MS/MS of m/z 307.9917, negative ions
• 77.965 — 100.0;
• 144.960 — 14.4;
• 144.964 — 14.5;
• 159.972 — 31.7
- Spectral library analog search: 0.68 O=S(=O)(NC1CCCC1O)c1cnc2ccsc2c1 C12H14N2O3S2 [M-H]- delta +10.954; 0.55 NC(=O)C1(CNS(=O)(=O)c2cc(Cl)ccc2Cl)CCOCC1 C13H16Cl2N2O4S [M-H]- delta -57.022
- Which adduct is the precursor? [M-H]-
- Monoisotopic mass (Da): 308.9993
- Molecular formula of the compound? C11H13Cl2NO3S
- What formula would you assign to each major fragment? 144.960 C6H3Cl2-, 77.965 NO2S-
- Annotation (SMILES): CC1(O)CC(NS(=O)(=O)c2cc(Cl)cc(Cl)c2)C1
- Which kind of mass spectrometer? Bruker timsTOF Pro 2
- Collision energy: 60 eV
- Collision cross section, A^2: 170.4
